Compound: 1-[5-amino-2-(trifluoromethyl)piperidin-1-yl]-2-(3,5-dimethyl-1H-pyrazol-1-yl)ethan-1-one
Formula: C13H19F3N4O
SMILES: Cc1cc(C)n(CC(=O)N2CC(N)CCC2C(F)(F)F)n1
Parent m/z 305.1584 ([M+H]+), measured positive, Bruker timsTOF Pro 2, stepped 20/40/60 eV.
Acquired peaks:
large, > 30 %: 109.077 305.159
medium, 5–30 %: 137.071 152.069 154.098 288.134
small, ≤ 5 %: 68.050 79.055 80.051 82.066 136.087 287.148
